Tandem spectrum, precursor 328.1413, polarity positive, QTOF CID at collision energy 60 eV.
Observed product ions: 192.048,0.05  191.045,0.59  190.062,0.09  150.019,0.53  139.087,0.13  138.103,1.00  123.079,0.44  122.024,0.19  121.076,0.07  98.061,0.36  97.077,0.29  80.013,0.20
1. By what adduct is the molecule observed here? [M+H]+
2. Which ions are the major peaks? 191.045 C9H7N2O3+, 190.062 C9H8N3O2+, 138.103 C7H12N3+, 121.076 C7H9N2+
3. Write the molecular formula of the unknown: C16H17N5O3
4. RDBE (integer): 11
5. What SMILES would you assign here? c1(CC)cc(NC(=O)c2c(C)oc3ncn(C)c(=O)c23)nc(C)n1
